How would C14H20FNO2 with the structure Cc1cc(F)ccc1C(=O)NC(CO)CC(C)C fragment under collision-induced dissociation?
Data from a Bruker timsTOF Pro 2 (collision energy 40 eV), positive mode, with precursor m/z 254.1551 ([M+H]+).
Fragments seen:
m/e I(rel)
137.0405 1.00
109.0451 0.90
83.0296 0.09
